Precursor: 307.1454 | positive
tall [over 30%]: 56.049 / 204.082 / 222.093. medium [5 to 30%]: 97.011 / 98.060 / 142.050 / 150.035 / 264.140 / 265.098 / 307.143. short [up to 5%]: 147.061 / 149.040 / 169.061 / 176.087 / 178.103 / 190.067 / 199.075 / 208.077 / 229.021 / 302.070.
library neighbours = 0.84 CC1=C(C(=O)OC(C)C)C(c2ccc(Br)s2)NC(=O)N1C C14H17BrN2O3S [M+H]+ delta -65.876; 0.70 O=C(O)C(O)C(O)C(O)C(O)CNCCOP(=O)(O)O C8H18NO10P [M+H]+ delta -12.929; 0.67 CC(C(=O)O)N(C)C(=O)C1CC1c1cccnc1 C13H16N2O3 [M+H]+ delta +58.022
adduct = [M+H]+
formula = C16H19FN2O3
fragments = 265.098 C13H14FN2O3+, 222.093 C12H13FNO2+, 204.082 C12H11FNO+, 150.035 C8H5FNO+, 142.050 C6H8NO3+
neutral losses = C3H6 (propene) to 265.098
rdbe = 8
smiles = CC1=C(C(=O)OC(C)C)C(c2ccccc2F)NC(=O)N1C
instrument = Orbitrap ID-X
collision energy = NCE 30%
